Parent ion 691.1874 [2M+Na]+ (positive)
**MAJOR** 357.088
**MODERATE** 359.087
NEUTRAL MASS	334.0987
FORMULA	C16H18N2O4S
PRECURSOR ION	C32H36N4NaO8S2+
INSTRUMENT	Bruker timsTOF Pro 2
COLLISION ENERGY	40 eV
CCS	268.2
